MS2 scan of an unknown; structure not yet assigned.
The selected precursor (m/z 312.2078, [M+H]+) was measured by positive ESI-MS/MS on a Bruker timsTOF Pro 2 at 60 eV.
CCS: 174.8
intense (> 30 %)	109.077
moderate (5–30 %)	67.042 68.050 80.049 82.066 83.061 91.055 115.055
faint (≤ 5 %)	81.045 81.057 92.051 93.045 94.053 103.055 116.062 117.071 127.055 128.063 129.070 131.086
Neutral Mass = 311.1998
Fragments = 109.077 C6H9N2+; 91.055 C7H7+; 83.061 C4H7N2+; 82.066 C5H8N+; 67.042 C4H5N+
Formula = C19H25N3O
Smiles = Cn1cc(CCN2CC(c3ccccc3)C3COCCC32)cn1
